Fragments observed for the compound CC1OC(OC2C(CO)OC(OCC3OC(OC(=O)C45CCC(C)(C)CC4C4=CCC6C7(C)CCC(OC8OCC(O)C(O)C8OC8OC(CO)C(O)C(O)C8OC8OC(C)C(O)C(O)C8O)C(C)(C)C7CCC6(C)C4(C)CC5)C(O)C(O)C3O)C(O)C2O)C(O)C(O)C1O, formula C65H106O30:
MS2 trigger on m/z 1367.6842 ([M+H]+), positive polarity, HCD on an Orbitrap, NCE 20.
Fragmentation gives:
85.028/72
111.044/59
129.054/100
147.065/65
273.097/67
279.108/86
293.124/87
309.118/88
